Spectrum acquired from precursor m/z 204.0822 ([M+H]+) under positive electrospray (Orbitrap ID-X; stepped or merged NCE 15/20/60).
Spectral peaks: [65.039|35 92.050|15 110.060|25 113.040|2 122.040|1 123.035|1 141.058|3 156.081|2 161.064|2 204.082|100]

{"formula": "C12H10FNO", "class": "Organoheterocyclic compounds > Pyridines and derivatives > Hydropyridines", "smiles": "Cc1ccc(=O)n(-c2cccc(F)c2)c1", "name": "Fluorofenidone"}
